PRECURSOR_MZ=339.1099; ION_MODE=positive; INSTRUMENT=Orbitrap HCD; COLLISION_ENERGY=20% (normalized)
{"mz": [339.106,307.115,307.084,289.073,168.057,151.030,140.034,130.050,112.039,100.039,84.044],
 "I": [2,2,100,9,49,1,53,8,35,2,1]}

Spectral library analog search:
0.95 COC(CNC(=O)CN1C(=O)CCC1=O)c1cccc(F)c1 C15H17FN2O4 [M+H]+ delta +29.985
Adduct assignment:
[M+H]+
Calculate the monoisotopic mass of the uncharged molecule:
338.1033
Molecular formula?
C16H19ClN2O4
Contained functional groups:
amide; imide; methoxy; benzene ring; aryl chloride
Proposed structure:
C(C)(CNC(=O)CN1C(=O)CCC1=O)(OC)c1cccc(Cl)c1
